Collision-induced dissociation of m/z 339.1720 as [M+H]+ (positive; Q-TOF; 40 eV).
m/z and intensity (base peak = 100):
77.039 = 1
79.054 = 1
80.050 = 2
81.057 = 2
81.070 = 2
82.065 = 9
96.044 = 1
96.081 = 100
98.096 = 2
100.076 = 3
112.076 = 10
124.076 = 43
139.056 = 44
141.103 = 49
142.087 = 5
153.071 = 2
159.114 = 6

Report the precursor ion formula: C17H24FN2O4+. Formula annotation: C17H23FN2O4. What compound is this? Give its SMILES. COc1ccc(CCC(=O)N2CCCC(O)(CC(N)=O)C2)cc1F.
